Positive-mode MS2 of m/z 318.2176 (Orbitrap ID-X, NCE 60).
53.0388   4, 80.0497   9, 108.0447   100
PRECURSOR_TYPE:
[M+H]+
Exact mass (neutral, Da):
317.2103
Q: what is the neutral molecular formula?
C18H27N3O2
Report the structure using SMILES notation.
O(CCC)c1ccc(CN2CCN(C(=O)C3CCC3)CC2)cn1
Library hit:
1-CYCLOBUTANECARBONYL-4-[(6-PROPOXYPYRIDIN-3-YL)METHYL]PIPERAZINE
